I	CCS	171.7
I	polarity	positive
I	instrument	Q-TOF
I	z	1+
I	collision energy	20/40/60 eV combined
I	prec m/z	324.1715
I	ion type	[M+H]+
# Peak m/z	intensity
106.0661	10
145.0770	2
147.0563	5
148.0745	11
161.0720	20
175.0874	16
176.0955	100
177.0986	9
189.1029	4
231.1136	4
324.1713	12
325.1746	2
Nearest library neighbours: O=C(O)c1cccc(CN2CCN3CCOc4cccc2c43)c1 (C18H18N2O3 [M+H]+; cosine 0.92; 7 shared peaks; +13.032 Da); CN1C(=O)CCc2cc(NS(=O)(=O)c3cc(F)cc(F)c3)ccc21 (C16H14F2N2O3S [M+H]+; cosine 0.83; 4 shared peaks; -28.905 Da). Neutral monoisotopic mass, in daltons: 323.1634. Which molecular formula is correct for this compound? C19H21N3O2. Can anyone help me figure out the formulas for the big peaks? 176.0955 C10H12N2O+, 175.0874 C10H11N2O+, 161.0720 C9H9N2O+. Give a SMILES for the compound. CC(=O)Nc1ccccc1CN1CCN2CCOc3cccc1c32.
